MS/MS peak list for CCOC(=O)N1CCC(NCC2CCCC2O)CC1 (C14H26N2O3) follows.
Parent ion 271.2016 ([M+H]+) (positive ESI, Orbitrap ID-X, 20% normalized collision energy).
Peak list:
(84.0807 5) = C5H10N+
(128.0706 10) = C6H10NO2+
(138.1277 5) = C9H16N+
(156.1018 15) = C8H14NO2+
(185.1285 3) = C9H17N2O2+
(253.1910 2) = C14H25N2O2+
(271.2017 100) = C14H27N2O3+
